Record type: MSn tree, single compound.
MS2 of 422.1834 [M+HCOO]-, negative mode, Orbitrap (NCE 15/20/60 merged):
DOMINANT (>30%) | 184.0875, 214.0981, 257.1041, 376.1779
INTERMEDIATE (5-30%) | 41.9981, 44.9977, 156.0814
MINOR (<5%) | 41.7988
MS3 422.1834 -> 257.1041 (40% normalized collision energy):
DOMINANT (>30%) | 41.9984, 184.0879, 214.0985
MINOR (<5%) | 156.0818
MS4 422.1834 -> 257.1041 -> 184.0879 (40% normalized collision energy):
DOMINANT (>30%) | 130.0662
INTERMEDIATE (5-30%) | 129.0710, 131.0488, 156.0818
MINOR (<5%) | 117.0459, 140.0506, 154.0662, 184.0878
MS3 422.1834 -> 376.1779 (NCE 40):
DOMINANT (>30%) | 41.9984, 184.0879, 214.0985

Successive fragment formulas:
C22H24N5O4- -(C9H11NO2)-> C13H13N4O2- -(C2H3NO2)-> C11H10N3-
C22H24N5O4- -(CH2O2)-> C21H22N5O2-
Formula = C21H23N5O2
Smiles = Cc1cnccc1CCNC(=O)Nc1cccc(-c2n[nH]c3c2COCC3)c1
